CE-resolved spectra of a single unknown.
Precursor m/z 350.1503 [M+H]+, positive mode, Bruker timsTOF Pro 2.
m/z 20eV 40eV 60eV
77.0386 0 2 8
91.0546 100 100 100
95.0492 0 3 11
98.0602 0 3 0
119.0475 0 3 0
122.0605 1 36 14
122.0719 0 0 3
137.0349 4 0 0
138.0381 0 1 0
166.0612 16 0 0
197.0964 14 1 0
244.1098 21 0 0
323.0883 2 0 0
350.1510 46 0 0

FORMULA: C20H19N3O3
SMILES: C(=O)(NCc1ccc(OCc2ccccc2)cc1)c1ccc(=O)n(C)n1
